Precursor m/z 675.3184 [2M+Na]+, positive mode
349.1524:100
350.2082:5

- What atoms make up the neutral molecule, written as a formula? C19H22N2O3
- Major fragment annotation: 349.1524 C19H22N2NaO3+
- Which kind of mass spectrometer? Bruker timsTOF Pro 2
- Which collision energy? stepped 20/40/60 eV
- Collision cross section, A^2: 269.7
